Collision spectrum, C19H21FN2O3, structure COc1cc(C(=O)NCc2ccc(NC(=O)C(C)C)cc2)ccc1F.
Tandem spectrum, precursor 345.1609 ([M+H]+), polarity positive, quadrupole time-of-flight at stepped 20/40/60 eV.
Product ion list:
77.039 (2) [C6H5+] / 94.066 (3) [C6H8N+] / 106.066 (100) [C7H8N+] / 153.036 (4) [C8H6FO2+] / 164.107 (10) [C10H14NO+] / 176.107 (35) [C11H14NO+]
